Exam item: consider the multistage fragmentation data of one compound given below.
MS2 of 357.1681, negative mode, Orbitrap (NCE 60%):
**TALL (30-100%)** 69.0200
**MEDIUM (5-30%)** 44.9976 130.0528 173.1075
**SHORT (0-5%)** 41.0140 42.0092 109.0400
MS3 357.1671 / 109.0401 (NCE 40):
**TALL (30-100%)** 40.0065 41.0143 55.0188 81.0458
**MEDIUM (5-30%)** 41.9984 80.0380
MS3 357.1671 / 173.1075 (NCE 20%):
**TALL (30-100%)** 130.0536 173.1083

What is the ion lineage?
C17H21N6O3-, minus C6H8N4O3 gives C11H13N2-
Adduct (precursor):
[M+HCOO]-
Which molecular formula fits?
C16H20N6O
In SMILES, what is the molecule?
CC(C)n1ccc2c(NC(=O)CCCn3cnnn3)cccc21
